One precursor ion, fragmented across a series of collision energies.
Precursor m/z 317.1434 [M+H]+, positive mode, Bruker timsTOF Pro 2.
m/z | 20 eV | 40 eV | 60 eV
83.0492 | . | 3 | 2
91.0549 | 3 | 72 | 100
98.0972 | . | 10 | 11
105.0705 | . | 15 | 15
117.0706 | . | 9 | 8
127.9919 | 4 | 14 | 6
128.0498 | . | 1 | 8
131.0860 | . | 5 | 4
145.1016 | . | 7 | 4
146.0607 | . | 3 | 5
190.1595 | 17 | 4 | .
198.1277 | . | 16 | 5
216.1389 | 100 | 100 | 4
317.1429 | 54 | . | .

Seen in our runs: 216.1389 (C14H18NO+) tops the low-energy scan, 91.0549 (C7H7+) tops the high-energy scan.
1. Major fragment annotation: 216.1389 C14H18NO+, 198.1277 C14H16N+, 190.1595 C13H20N+, 127.9919 C3H2N3OS+, 105.0705 C8H9+, 98.0972 C6H12N+, 91.0549 C7H7+
2. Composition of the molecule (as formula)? C16H20N4OS
3. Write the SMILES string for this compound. CC1(C)CCN(C(=O)Nc2nncs2)CC1c1ccccc1
